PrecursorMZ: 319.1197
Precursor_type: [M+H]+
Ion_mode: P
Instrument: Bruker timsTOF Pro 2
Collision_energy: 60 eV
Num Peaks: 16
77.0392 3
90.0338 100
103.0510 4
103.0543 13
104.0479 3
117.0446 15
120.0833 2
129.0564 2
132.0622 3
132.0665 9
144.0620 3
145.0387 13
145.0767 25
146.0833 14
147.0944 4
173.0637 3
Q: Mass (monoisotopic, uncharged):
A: 318.1117
Q: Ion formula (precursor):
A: C18H15N4O2+
Q: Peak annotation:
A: 146.0833 C9H10N2+, 145.0767 C9H9N2+, 117.0446 C7H5N2+
Q: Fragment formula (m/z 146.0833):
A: C9H10N2+
Q: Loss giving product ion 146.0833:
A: C9H5N2O2
Q: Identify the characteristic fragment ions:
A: 77.0392 = phenyl
Q: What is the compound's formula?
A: C18H14N4O2
Q: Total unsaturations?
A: 14
Q: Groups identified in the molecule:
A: amide, benzene ring, indole
Q: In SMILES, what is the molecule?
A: O=c1[nH]nc(C(=O)Nc2ccc3[nH]c(C)cc3c2)c2ccccc12
